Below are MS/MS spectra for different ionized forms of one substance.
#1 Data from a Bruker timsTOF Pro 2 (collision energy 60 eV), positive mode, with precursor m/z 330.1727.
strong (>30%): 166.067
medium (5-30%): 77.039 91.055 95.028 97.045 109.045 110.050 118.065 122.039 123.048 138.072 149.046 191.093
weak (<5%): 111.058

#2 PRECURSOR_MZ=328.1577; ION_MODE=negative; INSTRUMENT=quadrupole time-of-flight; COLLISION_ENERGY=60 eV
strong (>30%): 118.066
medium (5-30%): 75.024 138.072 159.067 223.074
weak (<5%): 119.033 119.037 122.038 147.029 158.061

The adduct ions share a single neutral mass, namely 329.1654 from 330.1727 as [M+H]+; 329.1650 from 328.1577 as [M-H]-.
What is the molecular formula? C17H20FN5O. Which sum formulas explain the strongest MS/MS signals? from the [M-H]- precursor, 223.074 C13H9N3O-; 159.067 C8H7N4-; 138.072 C8H9FN-; 118.066 C8H8N-; 75.024 C6H3-. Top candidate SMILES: CN(C)c1ccc(C(=O)Nc2cncnc2N2CCCC2)c(F)c1.
